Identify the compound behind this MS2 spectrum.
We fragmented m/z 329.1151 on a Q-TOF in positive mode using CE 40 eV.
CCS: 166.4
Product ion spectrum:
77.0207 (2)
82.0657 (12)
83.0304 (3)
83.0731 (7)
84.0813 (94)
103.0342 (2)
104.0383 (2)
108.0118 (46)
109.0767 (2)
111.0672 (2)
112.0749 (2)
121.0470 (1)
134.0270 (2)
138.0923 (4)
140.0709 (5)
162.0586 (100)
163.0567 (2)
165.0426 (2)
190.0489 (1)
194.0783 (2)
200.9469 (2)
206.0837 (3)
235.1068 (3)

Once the [M+H]+ adduct is accounted for, M = 329.1151 - 1.0073 = 328.1078 Da.
Accurate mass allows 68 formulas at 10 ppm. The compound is C12H19F3N2O3S (+3.0 ppm, 3 rings plus double bonds).
Major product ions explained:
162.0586 C6H12NO2S+, loss of C6H8F3NO
108.0118 C2H6NO2S+, loss of C10H14F3NO
84.0813 C5H10N+, loss of C7H10F3NO3S; tetrahydropyridinium (piperidine type)
83.0731 C5H9N+, loss of C7H11F3NO3S
82.0657 C5H8N+, loss of C7H12F3NO3S
Putative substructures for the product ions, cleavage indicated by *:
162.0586 *C1CCN(S(C)(=O)=O)CC1
84.0813 *C1CCN(*)CC1
83.0731 *C1CCN(*)CC1
82.0657 *C1CCN(*)CC1
ID: FC(F)(F)C1(NC(=O)C2CCN(S(C)(=O)=O)CC2)CCC1  FORMULA: C12H19F3N2O3S
